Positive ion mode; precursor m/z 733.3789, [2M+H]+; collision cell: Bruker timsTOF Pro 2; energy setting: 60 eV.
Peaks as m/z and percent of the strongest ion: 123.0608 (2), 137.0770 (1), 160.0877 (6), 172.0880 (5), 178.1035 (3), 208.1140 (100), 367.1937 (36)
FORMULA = C21H23FN4O
PRECURSOR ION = C42H47F2N8O2+
SMILES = Cc1cc(C2CN(Cc3nnc(-c4ccccc4)n3C)CCO2)ccc1F
